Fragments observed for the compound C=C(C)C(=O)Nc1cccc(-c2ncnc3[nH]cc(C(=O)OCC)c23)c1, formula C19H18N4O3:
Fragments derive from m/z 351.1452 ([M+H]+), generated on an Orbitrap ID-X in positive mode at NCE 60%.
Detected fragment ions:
(287.094 33) (238.062 27) (69.033 999) (55.018 29) (54.010 29) (53.002 119) (41.039 330)
